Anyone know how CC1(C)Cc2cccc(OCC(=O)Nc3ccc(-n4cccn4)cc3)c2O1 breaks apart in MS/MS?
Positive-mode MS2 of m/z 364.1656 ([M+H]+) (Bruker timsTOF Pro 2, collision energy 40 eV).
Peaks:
# mz,height,Ion
133.054,4,C8H7NO+
135.045,21,C8H7O2+
145.077,4,C9H9N2+
149.061,4,C9H9O2+
157.077,12,
158.083,7,
159.080,13,C11H11O+
160.088,14,C9H10N3+
172.087,11,C10H10N3+
177.092,5,C11H13O2+
200.082,100,C11H10N3O+
Collision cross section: 199.3
